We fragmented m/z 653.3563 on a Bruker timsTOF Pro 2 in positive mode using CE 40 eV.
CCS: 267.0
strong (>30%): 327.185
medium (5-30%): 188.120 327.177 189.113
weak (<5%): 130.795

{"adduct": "[2M+H]+", "formula": "C18H22N4O2", "fragments": "188.120 C11H14N3+", "smiles": "C1CN(C(C)=O)CC1C(=O)Nc1cc(-c2cc(C)cc(C)c2)n[nH]1"}
